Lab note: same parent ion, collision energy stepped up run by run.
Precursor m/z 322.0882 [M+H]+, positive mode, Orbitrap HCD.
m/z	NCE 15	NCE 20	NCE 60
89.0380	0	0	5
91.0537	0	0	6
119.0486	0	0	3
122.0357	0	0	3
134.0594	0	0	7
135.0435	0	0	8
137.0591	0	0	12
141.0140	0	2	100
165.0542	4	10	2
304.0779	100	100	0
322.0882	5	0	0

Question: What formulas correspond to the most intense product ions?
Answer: 304.0779 C16H12F2NO3+, 137.0591 C8H9O2+
Question: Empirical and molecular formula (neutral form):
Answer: C16H13F2NO4
Question: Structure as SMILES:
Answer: COc1cc(CNC(=O)c2cc(F)ccc2F)ccc1C(=O)O
